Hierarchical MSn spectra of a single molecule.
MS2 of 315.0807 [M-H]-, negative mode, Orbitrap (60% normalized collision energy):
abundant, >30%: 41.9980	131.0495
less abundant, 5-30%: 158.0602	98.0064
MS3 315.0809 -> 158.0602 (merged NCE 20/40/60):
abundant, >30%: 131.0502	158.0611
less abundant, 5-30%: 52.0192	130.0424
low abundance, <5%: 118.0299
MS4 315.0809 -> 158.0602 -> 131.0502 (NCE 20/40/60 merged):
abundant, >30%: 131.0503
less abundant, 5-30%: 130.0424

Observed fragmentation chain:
C16H15N2O3S- -(C6H7NO2S)-> C10H8NO- -(CHN)-> C9H7O-
Molecular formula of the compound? C16H16N2O3S
Which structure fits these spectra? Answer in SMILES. COC(CNC(=O)Nc1cccs1)c1cc2ccccc2o1
